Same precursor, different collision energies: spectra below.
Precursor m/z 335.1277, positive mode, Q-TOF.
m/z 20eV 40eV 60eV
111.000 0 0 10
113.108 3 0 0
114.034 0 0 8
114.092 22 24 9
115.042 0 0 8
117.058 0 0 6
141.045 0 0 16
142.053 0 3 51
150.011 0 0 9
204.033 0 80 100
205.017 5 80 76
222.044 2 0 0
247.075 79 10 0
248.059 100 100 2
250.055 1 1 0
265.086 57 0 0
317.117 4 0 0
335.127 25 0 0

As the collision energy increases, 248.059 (C12H11ClN3O+) gives way to 204.033 (C10H7ClN3+) as the dominant ion.
Q: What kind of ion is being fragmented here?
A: [M+H]+
Q: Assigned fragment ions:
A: 265.086 C12H14ClN4O+; 248.059 C12H11ClN3O+; 247.075 C12H12ClN4+; 205.017 C10H6ClN2O+; 204.033 C10H7ClN3+; 142.053 C9H6N2+; 141.045 C9H5N2+; 114.092 C6H12NO+
Q: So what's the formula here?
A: C16H19ClN4O2
Q: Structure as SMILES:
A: N(CCNC(=O)C(C)C)C(=O)c1ccn(-c2cccc(Cl)c2)n1
